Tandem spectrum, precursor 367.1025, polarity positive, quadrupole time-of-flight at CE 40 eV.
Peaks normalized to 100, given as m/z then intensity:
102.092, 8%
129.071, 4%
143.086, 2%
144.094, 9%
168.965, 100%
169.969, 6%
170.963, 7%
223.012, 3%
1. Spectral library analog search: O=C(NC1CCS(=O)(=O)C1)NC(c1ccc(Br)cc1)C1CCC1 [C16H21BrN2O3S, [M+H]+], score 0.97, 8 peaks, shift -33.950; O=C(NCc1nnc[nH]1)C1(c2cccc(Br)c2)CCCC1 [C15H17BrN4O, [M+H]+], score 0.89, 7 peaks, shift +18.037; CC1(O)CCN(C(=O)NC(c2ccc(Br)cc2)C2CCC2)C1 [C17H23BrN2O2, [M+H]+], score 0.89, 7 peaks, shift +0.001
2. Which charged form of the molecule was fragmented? [M+H]+
3. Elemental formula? C17H23BrN2O2
4. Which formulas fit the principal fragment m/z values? 223.012 C11H12Br+; 168.965 C7H6Br+; 144.094 C11H12+; 102.092 C5H12NO+
5. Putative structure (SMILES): CC1COCCN1C(=O)NC(c1ccc(Br)cc1)C1CCC1
6. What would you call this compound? N-[(4-bromophenyl)(cyclobutyl)methyl]-3-methylmorpholine-4-carboxamide
